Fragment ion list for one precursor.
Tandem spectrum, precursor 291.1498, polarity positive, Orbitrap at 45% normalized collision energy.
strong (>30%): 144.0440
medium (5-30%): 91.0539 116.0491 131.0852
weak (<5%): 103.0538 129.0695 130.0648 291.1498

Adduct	[M+H]+
Neutral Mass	290.1419
Precursor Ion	C19H19N2O+
Fragments	144.0440 C9H6NO+, 131.0852 C10H11+, 116.0491 C8H6N+
Diagnostic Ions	91.0539 = benzyl/tropylium
Formula	C19H18N2O
Rdbe	12
Groups	amide, nitrile, benzene ring, pyrrolidine
Smiles	Cc1c(C#N)cccc1C(=O)N1CCC(c2ccccc2)C1
